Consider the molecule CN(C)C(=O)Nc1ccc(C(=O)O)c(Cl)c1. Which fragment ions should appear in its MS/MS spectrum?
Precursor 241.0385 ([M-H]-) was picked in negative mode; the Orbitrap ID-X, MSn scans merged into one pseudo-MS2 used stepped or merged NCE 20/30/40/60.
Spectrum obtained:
SMALL (up to 5%): 126.011 [C6H5ClN-], 74.003 | MEDIUM (5 to 30%): 161.072 [C9H9N2O-], 116.014 [C7H2NO-], 111.056, 65.998, 41.998 [CNO-] | LARGE (over 30%): 241.038 [C10H10ClN2O3-], 197.048 [C9H10ClN2O-], 151.990 [C7H3ClNO-]
